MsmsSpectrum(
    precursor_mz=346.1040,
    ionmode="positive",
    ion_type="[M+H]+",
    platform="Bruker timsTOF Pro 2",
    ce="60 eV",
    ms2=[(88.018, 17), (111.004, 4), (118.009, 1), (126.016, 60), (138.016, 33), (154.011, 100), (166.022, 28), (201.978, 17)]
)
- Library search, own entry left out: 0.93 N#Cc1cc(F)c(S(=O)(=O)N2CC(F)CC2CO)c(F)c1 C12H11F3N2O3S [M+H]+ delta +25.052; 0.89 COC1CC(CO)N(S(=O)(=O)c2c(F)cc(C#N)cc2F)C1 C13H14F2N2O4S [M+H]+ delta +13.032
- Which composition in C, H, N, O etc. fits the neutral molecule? C14H17F2N3O3S
- Top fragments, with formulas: 201.978 C7H2F2NO2S+, 138.016 C7H2F2N+, 111.004 C6HF2+
- Groups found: amide, nitrile, sulfonamide, benzene ring, aryl fluoride
- Proposed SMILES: CCN(CC(=O)NC(C)C)S(=O)(=O)c1c(F)cc(C#N)cc1F
